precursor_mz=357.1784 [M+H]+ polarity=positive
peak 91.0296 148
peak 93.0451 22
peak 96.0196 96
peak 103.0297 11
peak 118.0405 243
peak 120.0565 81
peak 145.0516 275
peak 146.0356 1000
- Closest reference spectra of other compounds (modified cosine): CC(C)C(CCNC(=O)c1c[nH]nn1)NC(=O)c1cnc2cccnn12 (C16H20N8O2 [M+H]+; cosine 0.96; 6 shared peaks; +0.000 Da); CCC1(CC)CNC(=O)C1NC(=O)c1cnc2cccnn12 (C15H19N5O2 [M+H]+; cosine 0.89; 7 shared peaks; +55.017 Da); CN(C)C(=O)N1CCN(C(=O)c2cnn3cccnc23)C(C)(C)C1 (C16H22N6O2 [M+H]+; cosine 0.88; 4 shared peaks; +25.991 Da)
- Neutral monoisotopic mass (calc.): 356.1709
- What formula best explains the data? C16H20N8O2
- What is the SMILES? CC(C)(C)C(CNC(=O)c1c[nH]nn1)NC(=O)c1cnc2cccnn12
- MS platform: Bruker timsTOF Pro 2
- Which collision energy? 60 eV
- CCS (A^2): 185.8
